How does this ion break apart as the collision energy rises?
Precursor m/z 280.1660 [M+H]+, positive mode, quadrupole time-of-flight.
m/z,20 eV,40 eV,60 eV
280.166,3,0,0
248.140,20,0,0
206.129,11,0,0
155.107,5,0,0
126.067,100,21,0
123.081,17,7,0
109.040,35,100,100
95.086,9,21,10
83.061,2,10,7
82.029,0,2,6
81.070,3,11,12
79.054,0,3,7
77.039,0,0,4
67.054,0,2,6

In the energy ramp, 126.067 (C5H8N3O+) starts as the base peak and 109.040 (C5H5N2O+) ends as it.
- Peak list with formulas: 248.140 C13H18N3O2+, 206.129 C11H16N3O+, 126.067 C5H8N3O+, 123.081 C8H11O+, 109.040 C5H5N2O+, 95.086 C7H11+, 81.070 C6H9+
- Suggest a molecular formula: C14H21N3O3
- Which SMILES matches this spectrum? COC(=O)CC1(NC(=O)c2cnn(C)c2)CCCCC1
